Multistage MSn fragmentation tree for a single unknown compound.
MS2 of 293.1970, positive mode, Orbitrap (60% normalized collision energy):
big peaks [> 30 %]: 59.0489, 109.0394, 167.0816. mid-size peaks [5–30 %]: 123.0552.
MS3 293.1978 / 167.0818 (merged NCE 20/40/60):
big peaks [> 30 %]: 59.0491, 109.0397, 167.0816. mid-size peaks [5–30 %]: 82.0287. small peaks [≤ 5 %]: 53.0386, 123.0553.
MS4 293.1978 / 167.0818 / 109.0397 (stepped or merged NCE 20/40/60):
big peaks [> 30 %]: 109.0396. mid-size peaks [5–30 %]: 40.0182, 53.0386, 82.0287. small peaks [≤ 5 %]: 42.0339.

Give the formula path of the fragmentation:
C15H25N4O2+, minus C7H14N2 gives C8H11N2O2+, minus C3H6O gives C5H5N2O+
What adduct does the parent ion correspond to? [M+H]+
What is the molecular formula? C15H24N4O2
Predicted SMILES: COCCn1ncc(C(=O)N2CC3CCCC3(N)C2)c1C
